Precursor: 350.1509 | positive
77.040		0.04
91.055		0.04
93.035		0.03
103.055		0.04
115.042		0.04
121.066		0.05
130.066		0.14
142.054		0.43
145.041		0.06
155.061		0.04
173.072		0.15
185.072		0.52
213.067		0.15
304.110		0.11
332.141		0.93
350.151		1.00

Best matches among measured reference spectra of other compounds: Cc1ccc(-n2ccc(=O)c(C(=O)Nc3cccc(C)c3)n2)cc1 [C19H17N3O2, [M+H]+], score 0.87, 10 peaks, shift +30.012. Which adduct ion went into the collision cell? [M+H]+. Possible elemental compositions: C12H21ClFN7O2 (+2.0 ppm), C20H19N3O3 (+2.8 ppm), C17H23ClF3NO (+4.6 ppm), C10H25F2N5O2S2 (+5.3 ppm), C9H21F2N5O7 (+7.8 ppm); 64 CHNOPSFCl formulas within 10 ppm. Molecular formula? C20H19N3O3. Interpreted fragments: 332.141 C20H18N3O2+; 304.110 C18H14N3O2+; 213.067 C12H9N2O2+; 185.072 C11H9N2O+; 173.072 C10H9N2O+; 142.054 C9H6N2+; 121.066 C8H9O+; 91.055 C7H7+. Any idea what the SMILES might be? CCOc1ccc(NC(=O)c2nn(-c3ccc(C)cc3)ccc2=O)cc1. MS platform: Bruker timsTOF Pro 2. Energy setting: stepped 20/40/60 eV. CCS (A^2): 191.3.
